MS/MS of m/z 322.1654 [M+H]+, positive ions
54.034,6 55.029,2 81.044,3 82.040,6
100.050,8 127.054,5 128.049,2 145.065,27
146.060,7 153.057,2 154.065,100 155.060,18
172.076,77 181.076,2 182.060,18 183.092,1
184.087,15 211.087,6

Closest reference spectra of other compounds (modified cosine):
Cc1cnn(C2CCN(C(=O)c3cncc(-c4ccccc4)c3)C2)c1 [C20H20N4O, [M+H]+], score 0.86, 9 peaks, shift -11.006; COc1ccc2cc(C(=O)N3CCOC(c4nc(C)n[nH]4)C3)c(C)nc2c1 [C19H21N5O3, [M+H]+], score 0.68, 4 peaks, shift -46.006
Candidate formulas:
C10H23N7O3S (-0.6 ppm), C15H25F2NO2S (+2.2 ppm), C18H19N5O (-2.6 ppm), C15H28FNOS2 (-4.7 ppm); 13 CHNOPSFCl formulas within 5 ppm
Provide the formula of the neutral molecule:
C18H19N5O
Q: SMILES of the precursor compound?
CC(C)n1ncnc1CNC(=O)c1cncc(-c2ccccc2)c1
Record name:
5-phenyl-N-{[1-(propan-2-yl)-1H-1,2,4-triazol-5-yl]methyl}pyridine-3-carboxamide
Which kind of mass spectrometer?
Orbitrap ID-X
Which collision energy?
NCE 60
